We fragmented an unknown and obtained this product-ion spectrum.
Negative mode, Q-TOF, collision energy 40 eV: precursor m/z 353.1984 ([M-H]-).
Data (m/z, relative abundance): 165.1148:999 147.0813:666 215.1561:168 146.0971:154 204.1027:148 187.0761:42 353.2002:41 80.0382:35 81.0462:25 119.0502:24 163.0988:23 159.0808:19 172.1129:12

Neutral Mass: 354.2056
Precursor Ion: C20H25N4O2-
Fragments: 215.1561 C14H19N2-, 165.1148 C8H13N4-, 147.0813 C10H11O-
Formula: C20H26N4O2
Rdbe: 10
Groups: amide, tertiary amine, benzene ring, piperazine, imidazole
Smiles: C(c1ncc[nH]1)N1CCN(C(=O)COc2ccc3c(c2)CCCC3)CC1
